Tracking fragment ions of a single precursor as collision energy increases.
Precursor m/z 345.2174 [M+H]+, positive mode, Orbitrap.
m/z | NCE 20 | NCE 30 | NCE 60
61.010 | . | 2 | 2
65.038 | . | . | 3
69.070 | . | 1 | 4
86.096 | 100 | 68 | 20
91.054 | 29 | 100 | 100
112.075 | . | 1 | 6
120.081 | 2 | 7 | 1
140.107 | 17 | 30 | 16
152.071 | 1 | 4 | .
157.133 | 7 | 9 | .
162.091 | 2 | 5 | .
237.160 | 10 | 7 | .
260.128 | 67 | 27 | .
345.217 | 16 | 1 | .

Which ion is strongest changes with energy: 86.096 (C5H12N+) at the low end, 91.054 (C7H7+) at the high end.
Q: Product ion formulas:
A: 260.128 C15H18NO3+, 237.160 C13H21N2O2+, 140.107 C8H14NO+, 91.054 C7H7+, 86.096 C5H12N+
Q: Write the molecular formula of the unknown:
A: C20H28N2O3
Q: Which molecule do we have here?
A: 3-(benzyloxy)-N-[3-oxo-3-(piperidin-1-yl)propyl]cyclobutane-1-carboxamide
Q: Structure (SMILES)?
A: O=C(NCCC(=O)N1CCCCC1)C1CC(OCc2ccccc2)C1
